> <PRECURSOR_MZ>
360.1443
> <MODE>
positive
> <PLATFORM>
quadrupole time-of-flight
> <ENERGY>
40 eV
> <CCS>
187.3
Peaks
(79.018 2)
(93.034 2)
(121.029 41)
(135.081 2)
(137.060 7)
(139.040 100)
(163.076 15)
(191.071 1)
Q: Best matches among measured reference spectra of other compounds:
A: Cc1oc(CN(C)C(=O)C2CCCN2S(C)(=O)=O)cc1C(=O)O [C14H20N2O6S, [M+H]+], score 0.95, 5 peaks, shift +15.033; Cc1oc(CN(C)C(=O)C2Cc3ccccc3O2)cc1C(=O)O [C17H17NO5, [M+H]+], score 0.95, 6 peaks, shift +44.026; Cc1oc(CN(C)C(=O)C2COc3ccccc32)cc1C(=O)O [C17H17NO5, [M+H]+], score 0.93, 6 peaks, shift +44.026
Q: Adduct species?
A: [M+H]+
Q: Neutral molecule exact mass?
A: 359.1369
Q: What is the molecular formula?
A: C19H21NO6
Q: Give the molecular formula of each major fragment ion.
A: 163.076 C10H11O2+, 139.040 C7H7O3+, 121.029 C7H5O2+
Q: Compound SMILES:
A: COc1ccc2c(c1)OCC(C(=O)N(C)Cc1cc(C(=O)O)c(C)o1)C2
